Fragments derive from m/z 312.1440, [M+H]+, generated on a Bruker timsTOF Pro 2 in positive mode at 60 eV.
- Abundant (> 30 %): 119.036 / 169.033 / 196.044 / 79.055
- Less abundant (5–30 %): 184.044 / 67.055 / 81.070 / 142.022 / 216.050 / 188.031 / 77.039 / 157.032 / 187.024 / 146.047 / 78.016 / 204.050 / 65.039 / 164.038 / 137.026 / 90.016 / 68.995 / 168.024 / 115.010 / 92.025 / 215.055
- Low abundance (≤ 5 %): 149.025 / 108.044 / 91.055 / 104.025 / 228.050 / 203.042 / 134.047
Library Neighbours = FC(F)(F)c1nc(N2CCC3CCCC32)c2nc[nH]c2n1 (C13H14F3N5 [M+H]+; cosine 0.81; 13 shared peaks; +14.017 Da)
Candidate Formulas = C14H16F3N5 (+3.0 ppm), C13H26FNO2S2 (-7.0 ppm), C13H20F3NO4 (+7.3 ppm), C11H25N3O3S2 (+9.6 ppm); 25 CHNOPSFCl formulas within 10 ppm
Formula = C14H16F3N5
Rdbe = 8
Smiles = FC(F)(F)c1nc(N2CCCC2C2CCC2)c2nc[nH]c2n1
Name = 6-(2-cyclobutylpyrrolidin-1-yl)-2-(trifluoromethyl)-9H-purine
